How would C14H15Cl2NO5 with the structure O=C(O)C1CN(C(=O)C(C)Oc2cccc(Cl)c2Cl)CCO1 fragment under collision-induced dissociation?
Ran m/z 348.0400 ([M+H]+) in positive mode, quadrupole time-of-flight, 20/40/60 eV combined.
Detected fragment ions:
82.0292/0.03 (C4H4NO+)|86.0605/0.48 (C4H8NO+)|100.0402/0.03 (C4H6NO2+)|112.0761/0.20 (C6H10NO+)|125.0158/0.19 (C7H6Cl+)|130.0506/0.04 (C5H8NO3+)|131.0577/0.12 (C5H9NO3+)|132.0659/0.31 (C5H10NO3+)|140.0716/0.39 (C7H10NO2+)|142.0861/0.17 (C7H12NO2+)|153.0114/0.13 (C8H6ClO+)|154.0187/0.16|158.0818/0.41 (C7H12NO3+)|160.9938/0.05 (C7H7Cl2+)|186.0772/0.25 (C8H12NO4+)|187.0844/0.27 (C8H13NO4+)|188.9881/0.70 (C8H7Cl2O+)|302.0349/0.26 (C13H14Cl2NO3+)|348.0409/1.00 (C14H16Cl2NO5+)
CCS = 171.6
